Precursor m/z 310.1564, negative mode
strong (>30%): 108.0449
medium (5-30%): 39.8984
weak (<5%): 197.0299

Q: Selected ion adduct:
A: [M-H]-
Q: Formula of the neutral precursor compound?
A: C18H21N3O2
Q: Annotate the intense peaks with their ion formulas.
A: 108.0449 C6H6NO-
Q: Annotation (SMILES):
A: Cc1cc(=O)[nH]cc1C(=O)NCC1Cc2ccccc2N(C)C1
Q: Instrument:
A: Bruker timsTOF Pro 2
Q: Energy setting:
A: 60 eV
Q: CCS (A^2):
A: 200.4
